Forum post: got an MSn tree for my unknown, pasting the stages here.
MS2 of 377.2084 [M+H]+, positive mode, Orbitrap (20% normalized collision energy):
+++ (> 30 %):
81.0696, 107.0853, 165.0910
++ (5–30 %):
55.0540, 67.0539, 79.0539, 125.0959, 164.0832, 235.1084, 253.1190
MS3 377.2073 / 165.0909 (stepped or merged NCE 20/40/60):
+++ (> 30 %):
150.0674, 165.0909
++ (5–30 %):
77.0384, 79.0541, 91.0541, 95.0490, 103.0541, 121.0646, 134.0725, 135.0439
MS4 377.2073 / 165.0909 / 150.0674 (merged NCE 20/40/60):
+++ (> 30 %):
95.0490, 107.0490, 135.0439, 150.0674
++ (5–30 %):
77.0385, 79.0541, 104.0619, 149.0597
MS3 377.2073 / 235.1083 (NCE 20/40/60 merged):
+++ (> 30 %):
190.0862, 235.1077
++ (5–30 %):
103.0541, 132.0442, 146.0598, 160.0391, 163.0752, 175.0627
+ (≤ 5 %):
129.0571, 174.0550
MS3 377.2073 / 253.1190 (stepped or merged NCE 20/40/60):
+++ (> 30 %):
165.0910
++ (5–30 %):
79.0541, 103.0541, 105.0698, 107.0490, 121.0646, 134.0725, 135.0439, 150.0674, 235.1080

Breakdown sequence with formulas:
C20H29N2O5+, minus C10H16N2O3 gives C10H13O2+, minus CH3 gives C9H10O2+
C20H29N2O5+, minus C8H14O2 gives C12H15N2O3+
C20H29N2O5+, minus C8H12O gives C12H17N2O4+
1. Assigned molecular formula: C20H28N2O5
2. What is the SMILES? COc1ccc(CCNC(=O)C(=O)NC2CC3(COC(C)C3)C2)cc1OC
